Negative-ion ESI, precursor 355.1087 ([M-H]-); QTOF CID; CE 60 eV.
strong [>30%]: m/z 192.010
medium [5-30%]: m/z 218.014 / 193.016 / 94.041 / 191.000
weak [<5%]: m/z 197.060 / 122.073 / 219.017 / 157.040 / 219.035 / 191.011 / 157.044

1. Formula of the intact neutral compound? C17H17ClN6O
2. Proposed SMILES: O=c1[nH]c(CN2CCN(c3ncccn3)CC2)nc2cc(Cl)ccc12
